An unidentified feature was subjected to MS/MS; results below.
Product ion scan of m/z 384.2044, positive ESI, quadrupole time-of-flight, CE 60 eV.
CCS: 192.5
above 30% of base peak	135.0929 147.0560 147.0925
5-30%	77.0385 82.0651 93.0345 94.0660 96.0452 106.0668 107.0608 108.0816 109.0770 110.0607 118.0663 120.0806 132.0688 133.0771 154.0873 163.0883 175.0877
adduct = [M+H]+
formula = C20H25N5O3
smiles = COCCN1C(=O)CC(CNc2nc3ccccc3o2)C1c1cnn(C)c1C
